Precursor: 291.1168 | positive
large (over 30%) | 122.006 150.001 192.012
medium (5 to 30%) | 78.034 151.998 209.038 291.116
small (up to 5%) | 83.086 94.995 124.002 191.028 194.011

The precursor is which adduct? [M+H]+. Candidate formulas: C15H18N2O2S (+2.2 ppm), C7H14F4N6O2 (-6.6 ppm), C10H18F4N2OS (+6.6 ppm); 37 CHNOPSFCl formulas within 10 ppm. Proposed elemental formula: C15H18N2O2S. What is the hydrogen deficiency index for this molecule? 8. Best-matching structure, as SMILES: CC1(C)CC(NC(=O)c2c(-c3cccs3)noc2C)C1. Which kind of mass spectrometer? Bruker timsTOF Pro 2. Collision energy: stepped 20/40/60 eV. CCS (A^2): 167.4.
